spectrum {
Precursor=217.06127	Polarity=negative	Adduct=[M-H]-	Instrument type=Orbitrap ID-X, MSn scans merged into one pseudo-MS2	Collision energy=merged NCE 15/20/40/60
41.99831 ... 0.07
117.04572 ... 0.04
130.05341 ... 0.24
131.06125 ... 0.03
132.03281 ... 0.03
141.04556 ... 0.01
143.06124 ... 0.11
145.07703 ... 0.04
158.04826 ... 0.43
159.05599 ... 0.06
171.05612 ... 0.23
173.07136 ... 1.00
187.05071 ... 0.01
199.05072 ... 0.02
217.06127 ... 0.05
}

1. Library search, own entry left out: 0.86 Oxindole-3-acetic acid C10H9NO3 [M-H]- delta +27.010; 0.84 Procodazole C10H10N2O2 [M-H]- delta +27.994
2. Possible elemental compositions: C7H14F3O2P (+0.9 ppm), C11H10N2O3 (-2.7 ppm), C6H10F4N2O2 (+3.2 ppm); 6 CHNOPSFCl formulas within 5 ppm
3. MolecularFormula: C11H10N2O3
4. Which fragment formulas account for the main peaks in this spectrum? 173.07136 C10H9N2O-; 171.05612 C10H7N2O-; 158.04826 C9H6N2O-; 143.06124 C9H7N2-; 130.05341 C8H6N2-
5. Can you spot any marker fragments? 41.99831 = cyanate
6. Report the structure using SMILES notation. O=C(O)CCc1nc2ccccc2[nH]c1=O
